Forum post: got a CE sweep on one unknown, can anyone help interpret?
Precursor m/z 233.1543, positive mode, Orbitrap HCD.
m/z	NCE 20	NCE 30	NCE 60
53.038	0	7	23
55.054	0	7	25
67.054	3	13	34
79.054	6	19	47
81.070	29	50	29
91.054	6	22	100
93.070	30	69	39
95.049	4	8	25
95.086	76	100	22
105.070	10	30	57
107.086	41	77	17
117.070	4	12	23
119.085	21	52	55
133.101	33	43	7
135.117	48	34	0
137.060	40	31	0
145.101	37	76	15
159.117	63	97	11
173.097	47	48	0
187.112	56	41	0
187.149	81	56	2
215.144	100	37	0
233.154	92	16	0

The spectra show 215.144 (C15H19O+) as the strongest signal at low energy, with 91.054 (C7H7+) taking its place at high energy.
adduct: [M+H-H2O]+
fragments: 215.144 C15H19O+; 187.149 C14H19+; 187.112 C13H15O+; 173.097 C12H13O+; 159.117 C12H15+; 145.101 C11H13+; 137.060 C8H9O2+; 135.117 C10H15+
formula: C15H22O3
smiles: C=CC(C)(O)CCC=C(C)C1CC=C(C)C(=O)O1
